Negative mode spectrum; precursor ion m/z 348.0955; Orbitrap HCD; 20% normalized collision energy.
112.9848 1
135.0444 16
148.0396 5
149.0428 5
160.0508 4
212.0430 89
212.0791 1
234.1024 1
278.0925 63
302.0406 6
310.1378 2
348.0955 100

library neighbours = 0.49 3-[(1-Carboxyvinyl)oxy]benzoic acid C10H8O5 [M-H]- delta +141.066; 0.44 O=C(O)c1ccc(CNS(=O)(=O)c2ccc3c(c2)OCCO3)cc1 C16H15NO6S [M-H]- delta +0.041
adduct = [M-H]-
formula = C17H14F3N3O2
fragments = 278.0925 C16H12N3O2-, 212.0430 C9H5F3N3-, 160.0508 C8H6N3O-
smiles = c1ccc(C)cc1C(=O)N1N=C(c2ccncc2)CC1(O)C(F)(F)F
